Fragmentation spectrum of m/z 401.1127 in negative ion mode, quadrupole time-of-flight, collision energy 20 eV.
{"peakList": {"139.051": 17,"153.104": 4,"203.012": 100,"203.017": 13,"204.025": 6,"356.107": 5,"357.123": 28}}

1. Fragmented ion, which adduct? [M+HCOO]-
2. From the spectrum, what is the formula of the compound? C14H20N4O5S
3. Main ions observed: 357.123 C14H21N4O5S-; 203.012 C6H7N2O4S-; 153.104 C8H13N2O-; 139.051 C6H7N2O2-
4. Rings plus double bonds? 7
5. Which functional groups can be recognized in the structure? amide, sulfonamide, pyrrolidine, pyrimidine
6. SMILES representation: Cn1cc(S(=O)(=O)N2CCCC2C(=O)NC2CC2)c(=O)n(C)c1=O
7. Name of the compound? N-cyclopropyl-1-[(1,3-dimethyl-2,4-dioxo-1,2,3,4-tetrahydropyrimidin-5-yl)sulfonyl]pyrrolidine-2-carboxamide
